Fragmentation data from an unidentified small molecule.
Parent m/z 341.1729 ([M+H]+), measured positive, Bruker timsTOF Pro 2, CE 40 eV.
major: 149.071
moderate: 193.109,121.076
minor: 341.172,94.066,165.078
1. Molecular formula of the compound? C17H20N6O2
2. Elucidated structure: CCn1c(C)cc2[nH]nc(NC(=O)c3c4c(nn3C)CCC4)c2c1=O
